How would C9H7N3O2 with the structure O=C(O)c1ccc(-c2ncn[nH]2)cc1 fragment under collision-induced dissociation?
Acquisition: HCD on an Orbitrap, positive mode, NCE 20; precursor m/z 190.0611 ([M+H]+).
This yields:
DOMINANT (30-100%): [190.0612 [C9H8N3O2+]]
INTERMEDIATE (5-30%): [146.0713 [C8H8N3+]]
